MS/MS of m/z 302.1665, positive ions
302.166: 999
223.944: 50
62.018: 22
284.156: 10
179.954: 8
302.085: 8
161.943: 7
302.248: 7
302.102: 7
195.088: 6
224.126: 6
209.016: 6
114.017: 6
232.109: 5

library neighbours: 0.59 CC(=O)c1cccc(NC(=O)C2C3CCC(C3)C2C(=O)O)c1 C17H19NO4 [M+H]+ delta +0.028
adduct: [M+H]+
neutral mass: 301.1590
candidate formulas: C9H22ClF2N7 (-0.3 ppm), C17H20FN3O (+0.6 ppm), C7H18F3N9O (+1.9 ppm), C15H25FNO2P (-4.9 ppm); 9 CHNOPSFCl formulas within 5 ppm
formula: C17H20FN3O
instrument: Orbitrap ID-X
collision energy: 20% (normalized)
